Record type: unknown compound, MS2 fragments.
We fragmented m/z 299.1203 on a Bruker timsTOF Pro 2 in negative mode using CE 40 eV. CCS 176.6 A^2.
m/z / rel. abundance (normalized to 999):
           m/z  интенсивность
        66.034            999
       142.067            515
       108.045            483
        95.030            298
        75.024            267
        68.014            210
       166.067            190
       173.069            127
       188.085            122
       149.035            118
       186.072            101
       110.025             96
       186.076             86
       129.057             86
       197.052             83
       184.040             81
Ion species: [M-H]-
Anyone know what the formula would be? C17H17FN2O2
Predicted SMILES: O=C(NC1CC(c2ccccc2F)C1)c1conc1C1CC1
